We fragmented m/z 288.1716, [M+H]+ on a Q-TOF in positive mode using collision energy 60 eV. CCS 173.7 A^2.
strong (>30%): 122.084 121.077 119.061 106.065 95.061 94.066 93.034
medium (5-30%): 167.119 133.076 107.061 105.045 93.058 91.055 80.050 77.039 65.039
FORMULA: C16H21N3O2
NAME: 3-cyclopropyl-N-{[(2R,3S)-2-(1-methyl-1H-pyrazol-5-yl)oxan-3-yl]methyl}prop-2-ynamide
SMILES: C1(c2ccnn2C)OCCCC1CNC(=O)C#CC1CC1
